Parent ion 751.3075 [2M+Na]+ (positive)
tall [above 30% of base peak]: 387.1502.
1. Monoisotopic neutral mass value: 364.1598
2. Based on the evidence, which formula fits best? C19H22F2N2O3
3. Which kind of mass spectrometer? Bruker timsTOF Pro 2
4. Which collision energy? stepped 20/40/60 eV
5. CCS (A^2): 257.5
